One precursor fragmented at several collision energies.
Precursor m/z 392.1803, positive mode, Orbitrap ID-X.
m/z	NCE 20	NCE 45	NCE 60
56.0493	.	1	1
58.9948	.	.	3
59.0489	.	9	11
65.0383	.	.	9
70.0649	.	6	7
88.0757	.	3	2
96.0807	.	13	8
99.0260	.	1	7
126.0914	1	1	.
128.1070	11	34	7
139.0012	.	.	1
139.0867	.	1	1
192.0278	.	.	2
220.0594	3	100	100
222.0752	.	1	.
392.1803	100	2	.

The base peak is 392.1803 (C20H27FN3O2S+) when the collision energy is low and 220.0594 (C12H11FNS+) when it is high.
Q: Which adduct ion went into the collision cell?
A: [M+H]+
Q: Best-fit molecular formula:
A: C20H26FN3O2S
Q: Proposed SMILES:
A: COCCN1CCC(NC(=O)C(C)(C)c2csc(-c3ccccc3F)n2)C1
